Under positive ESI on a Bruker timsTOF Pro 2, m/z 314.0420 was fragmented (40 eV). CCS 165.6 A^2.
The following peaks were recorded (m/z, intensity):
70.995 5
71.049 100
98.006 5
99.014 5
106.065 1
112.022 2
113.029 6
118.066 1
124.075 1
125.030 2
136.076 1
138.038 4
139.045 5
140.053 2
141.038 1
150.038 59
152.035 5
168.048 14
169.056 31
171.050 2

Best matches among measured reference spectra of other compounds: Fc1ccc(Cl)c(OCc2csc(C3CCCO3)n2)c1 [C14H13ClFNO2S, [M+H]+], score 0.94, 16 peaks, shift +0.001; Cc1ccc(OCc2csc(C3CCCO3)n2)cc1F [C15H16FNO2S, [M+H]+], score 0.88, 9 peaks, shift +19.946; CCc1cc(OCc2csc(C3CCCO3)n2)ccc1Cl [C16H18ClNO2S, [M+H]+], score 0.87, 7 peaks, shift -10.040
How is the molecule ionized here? [M+H]+
Neutral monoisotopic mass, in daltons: 313.0340
Molecular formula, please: C14H13ClFNO2S
Determine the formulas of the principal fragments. 169.056 C8H11NOS+; 168.048 C8H10NOS+; 150.038 C8H8NS+; 139.045 C7H9NS+; 113.029 C5H7NS+; 99.014 C4H5NS+; 98.006 C4H4NS+; 71.049 C4H7O+
For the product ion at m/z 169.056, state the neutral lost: C6H3ClFO
Ring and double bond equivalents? 8
SMILES: c1(OCc2csc(C3CCCO3)n2)cccc(Cl)c1F
